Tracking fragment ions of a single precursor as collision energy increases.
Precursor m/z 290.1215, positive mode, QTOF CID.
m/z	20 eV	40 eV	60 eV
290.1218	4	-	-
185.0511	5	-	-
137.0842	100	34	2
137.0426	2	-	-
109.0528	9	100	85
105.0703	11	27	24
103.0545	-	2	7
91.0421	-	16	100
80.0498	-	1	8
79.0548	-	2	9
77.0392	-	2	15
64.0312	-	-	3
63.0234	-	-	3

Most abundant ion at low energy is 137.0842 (C8H11NO+); at high energy it is 91.0421 (C6H5N+).
Ionization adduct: [M+H]+. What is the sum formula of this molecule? C16H19NO2S. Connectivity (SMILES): CCOc1cccc(CS(=O)Cc2ccccc2C)n1.
